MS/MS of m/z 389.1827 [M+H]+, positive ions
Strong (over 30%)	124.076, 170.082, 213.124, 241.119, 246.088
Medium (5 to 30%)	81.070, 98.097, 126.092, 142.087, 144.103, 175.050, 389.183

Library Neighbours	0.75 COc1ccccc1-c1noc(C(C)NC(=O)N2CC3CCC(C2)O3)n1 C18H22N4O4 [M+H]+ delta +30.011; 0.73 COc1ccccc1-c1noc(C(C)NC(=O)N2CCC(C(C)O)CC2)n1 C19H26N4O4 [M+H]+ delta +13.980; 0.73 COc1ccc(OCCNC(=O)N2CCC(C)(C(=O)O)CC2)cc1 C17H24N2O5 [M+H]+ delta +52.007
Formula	C19H24N4O5
Precursor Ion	C19H25N4O5+
Smiles	COc1ccccc1-c1noc(C(C)NC(=O)N2CCC(C(=O)O)C(C)C2)n1
Instrument	Bruker timsTOF Pro 2
Collision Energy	stepped 20/40/60 eV
Ccs	192.2
